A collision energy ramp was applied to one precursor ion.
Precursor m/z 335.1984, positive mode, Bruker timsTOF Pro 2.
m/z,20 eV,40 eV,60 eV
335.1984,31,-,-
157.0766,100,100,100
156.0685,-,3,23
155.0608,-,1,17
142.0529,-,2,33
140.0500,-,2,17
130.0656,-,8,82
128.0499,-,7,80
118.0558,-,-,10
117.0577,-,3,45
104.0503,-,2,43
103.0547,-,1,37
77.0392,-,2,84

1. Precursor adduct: [M+H]+
2. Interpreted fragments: 157.0766 C10H9N2+; 156.0685 C10H8N2+; 155.0608 C10H7N2+; 142.0529 C9H6N2+; 140.0500 C10H6N+; 128.0499 C9H6N+; 77.0392 C6H5+
3. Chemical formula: C19H22N6
4. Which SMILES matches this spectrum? c1ccc(-n2cc(CNC3CCCN(c4cccnn4)C3)cn2)cc1
